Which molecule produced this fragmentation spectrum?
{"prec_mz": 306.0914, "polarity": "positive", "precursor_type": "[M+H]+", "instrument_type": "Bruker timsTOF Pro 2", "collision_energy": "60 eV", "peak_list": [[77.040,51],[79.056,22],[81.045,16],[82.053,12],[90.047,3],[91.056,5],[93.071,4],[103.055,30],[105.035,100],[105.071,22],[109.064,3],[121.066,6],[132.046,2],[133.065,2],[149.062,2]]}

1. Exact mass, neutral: 305.0834
2. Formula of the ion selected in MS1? C14H16N3O3S+
3. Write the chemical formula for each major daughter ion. 105.035 C7H5O+; 103.055 C8H7+; 77.040 C6H5+
4. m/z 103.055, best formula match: C8H7+
5. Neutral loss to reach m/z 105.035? C7H11N3O2S
6. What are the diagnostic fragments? 91.056 = benzyl/tropylium; 77.040 = phenyl
7. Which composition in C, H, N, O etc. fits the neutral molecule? C14H15N3O3S
8. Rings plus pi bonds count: 9
9. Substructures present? aniline nitrogen, sulfonamide, benzene ring
10. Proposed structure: Cc1cnc(NS(=O)(=O)c2cccc3c2OCCC3)cn1
